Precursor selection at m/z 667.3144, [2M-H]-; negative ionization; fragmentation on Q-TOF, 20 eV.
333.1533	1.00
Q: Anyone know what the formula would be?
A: C17H20F2N4O
Q: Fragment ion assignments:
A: 333.1533 C17H19F2N4O-
